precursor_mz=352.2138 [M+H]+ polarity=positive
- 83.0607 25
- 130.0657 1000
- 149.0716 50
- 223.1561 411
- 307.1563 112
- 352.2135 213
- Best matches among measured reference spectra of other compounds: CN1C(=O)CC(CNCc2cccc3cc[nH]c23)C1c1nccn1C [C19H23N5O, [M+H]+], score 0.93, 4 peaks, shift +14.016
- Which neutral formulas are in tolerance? C17H26FN5O2 (-1.5 ppm), C20H25N5O (+1.7 ppm), C17H29N5OS (-7.9 ppm); 24 CHNOPSFCl formulas within 10 ppm
- Formula: C20H25N5O
- Determine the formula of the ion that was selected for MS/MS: C20H26N5O+
- For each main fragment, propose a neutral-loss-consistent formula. 307.1563 C18H19N4O+, 223.1561 C11H19N4O+, 149.0716 C8H9N2O+, 130.0657 C9H8N+
- Neutral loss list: C2H7N (dimethylamine or ethylamine) to 307.1563
- Suggested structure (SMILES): CCN1C(=O)CC(CNCc2cccc3[nH]ccc23)C1c1nccn1C
- Which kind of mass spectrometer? Bruker timsTOF Pro 2
- CE: 20 eV
- Collision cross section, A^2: 180.1
